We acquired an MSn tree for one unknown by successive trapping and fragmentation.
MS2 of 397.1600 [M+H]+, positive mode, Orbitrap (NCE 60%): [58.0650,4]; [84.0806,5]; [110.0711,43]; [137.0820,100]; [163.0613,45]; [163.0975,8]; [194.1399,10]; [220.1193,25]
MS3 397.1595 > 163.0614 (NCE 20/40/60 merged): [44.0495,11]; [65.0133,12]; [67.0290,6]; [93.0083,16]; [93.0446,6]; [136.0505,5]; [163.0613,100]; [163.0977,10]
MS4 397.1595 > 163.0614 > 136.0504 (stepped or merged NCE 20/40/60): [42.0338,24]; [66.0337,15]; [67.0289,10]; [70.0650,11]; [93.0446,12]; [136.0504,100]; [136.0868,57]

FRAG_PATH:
C17H20F3N6O2+ -(C10H13F3N2O)-> C7H7N4O+ -(CHN)-> C6H6N3O+
formula: C17H19F3N6O2
smiles: CN1CCN(c2cc(NC(=O)Nc3ccc(OC(F)(F)F)cc3)ncn2)CC1
